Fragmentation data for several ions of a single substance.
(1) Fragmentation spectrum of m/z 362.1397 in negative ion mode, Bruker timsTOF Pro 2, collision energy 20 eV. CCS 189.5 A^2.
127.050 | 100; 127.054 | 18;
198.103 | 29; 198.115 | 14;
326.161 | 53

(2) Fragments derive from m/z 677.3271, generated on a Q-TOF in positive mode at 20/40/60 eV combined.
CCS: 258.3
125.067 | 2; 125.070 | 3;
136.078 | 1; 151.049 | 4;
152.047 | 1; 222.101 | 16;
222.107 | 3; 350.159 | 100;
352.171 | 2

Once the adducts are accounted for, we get 327.1703 from 362.1397 as [M+Cl]-; 327.1689 from 677.3271 as [2M+Na]+.
{"formula": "C17H21N5O2", "fragments": "from the [2M+Na]+ precursor, 350.159 C17H21N5NaO2+, 222.101 C12H13N3Na+, 151.049 C5H8N2NaO2+", "smiles": "CCNC(=O)CNC(=O)Nc1c2c(nn1-c1ccccc1)CCC2"}
